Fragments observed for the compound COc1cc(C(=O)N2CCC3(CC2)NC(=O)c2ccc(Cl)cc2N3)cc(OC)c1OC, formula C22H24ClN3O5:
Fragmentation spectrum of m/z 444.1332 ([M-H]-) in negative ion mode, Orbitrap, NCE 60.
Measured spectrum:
41.998 90 CNO-
170.048 7
192.008 8
193.017 21 C9H6ClN2O-
203.038 7 C11H8ClN2-
204.021 14
205.016 100 C10H6ClN2O-
210.077 8 C10H12NO4-
216.021 34
221.048 31 C11H10ClN2O-
233.048 23 C12H10ClN2O-
